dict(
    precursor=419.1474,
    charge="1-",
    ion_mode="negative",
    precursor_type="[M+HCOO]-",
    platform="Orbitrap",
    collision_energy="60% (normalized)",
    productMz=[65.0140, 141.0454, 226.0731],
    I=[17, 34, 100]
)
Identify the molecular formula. C20H18N6O2. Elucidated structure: NC(=O)CC(Nc1nc2c(cnn2-c2ccccc2)c(=O)[nH]1)c1ccccc1.
